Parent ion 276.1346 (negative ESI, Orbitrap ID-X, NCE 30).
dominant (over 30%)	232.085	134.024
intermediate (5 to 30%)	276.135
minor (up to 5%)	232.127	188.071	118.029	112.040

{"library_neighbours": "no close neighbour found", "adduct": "[M-H]-", "candidate_formulas": "C9H20ClN7O (+0.3 ppm), C8H20N7O2P (+1.0 ppm), C9H19F4N3O2 (+1.9 ppm), C14H19N3O3 (-2.8 ppm), C14H22ClF2N (+3.6 ppm); 6 CHNOPSFCl formulas within 5 ppm", "formula": "C14H19N3O3", "smiles": "C1(C(=O)Nc2ccc(OCCN)cc2)CCC(=O)NC1"}
